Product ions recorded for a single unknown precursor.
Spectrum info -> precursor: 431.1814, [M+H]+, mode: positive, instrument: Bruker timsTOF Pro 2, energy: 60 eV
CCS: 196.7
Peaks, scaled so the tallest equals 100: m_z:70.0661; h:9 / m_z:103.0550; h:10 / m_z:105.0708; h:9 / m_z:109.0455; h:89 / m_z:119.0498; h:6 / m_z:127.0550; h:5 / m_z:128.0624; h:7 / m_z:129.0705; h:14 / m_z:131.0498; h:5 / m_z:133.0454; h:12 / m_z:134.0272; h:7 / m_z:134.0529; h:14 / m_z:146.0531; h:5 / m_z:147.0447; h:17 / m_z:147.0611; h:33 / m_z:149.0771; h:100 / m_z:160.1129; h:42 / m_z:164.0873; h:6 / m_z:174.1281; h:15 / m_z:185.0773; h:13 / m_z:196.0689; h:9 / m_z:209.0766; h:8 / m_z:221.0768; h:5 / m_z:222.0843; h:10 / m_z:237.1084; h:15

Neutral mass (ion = [M+H]+): 431.1814 - 1.0073 = 430.1741 Da.
Got 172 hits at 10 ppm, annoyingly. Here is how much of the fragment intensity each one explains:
C18H22F4N6O2 +0.2 ppm, 100%
C19H26F3N4O2P -1.0 ppm, 100%
C23H25ClF2N4 +1.3 ppm, 100%
C23H27FN2O3S +3.4 ppm, 100%
Fragment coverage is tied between C23H27FN2O3S and C18H22F4N6O2; the assignment is C23H27FN2O3S (+3.4 ppm, RDBE 11).
Assign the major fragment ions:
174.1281 C12H16N+, loss of C11H12FNO3S
149.0771 C10H10F+, loss of C13H18N2O3S
147.0611 C10H8F+, loss of C13H20N2O3S
134.0529 C9H7F+, loss of C14H21N2O3S
109.0455 C7H6F+, loss of C16H22N2O3S; fluorobenzyl
The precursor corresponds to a C23H27FN2O3S species with structure O=C(CCc1ccc(S(=O)(=O)N2CCCC2)cc1)N1CCCC1c1ccc(F)cc1.
